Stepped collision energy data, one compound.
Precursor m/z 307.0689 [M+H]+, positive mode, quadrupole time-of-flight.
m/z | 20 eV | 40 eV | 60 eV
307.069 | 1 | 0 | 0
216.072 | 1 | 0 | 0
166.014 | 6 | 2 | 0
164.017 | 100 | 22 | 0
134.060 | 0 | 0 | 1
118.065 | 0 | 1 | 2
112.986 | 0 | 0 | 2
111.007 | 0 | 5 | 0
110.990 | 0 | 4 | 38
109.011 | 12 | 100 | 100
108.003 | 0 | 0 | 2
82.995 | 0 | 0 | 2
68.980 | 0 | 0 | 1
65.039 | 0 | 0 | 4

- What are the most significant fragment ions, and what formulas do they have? 164.017 C8H6NOS+
- Proposed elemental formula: C13H14N4OS2
- Which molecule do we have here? 3-ethyl-4-methyl-5-({[5-(thiophen-2-yl)-1,3-oxazol-2-yl]methyl}sulfanyl)-4H-1,2,4-triazole
- Structure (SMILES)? CCc1nnc(SCc2ncc(-c3cccs3)o2)n1C
